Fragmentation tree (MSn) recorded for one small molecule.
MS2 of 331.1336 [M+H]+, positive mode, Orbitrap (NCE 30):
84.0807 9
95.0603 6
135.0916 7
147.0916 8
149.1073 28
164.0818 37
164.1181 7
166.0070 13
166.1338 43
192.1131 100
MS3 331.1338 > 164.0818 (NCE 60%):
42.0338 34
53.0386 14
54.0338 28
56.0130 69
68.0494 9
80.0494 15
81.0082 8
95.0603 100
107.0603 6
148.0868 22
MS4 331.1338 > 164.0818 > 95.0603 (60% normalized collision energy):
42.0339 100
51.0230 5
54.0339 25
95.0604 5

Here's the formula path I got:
C15H19N6OS+ -(C7H9N3S)-> C8H10N3O+ -(C3H3NO)-> C5H7N2+
1. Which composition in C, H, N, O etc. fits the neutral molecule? C15H18N6OS
2. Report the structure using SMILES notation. Cc1nsc(NC(=O)N2CCC(c3cnn(C)c3)CC2)c1C#N
